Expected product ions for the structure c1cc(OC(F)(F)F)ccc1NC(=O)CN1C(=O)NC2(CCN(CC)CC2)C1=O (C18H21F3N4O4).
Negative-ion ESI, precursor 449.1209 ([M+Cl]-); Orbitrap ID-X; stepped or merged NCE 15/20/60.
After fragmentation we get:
413.144  100 C18H20F3N4O4-
210.124  27
196.108  22
176.032  21
231.037  16
41.998  12 CNO-
84.990  6 CF3O-
193.097  5 C10H13N2O2-
136.040  5
233.054  3
370.138  2 C17H19F3N3O3-
